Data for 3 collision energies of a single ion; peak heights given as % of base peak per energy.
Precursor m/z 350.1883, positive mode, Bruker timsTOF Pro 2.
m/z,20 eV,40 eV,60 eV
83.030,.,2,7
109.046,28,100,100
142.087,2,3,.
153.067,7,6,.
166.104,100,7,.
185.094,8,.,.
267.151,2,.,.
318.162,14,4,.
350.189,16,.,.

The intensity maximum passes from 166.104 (C10H13FN+) at low energy to 109.046 (C7H6F+) at high energy.
ADDUCT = [M+H]+
FRAGMENTS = 318.162 C17H21FN3O2+, 166.104 C10H13FN+, 109.046 C7H6F+
FORMULA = C18H24FN3O3
SMILES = COC(=O)N1CCCC(NC(=O)N(Cc2ccccc2F)C2CC2)C1
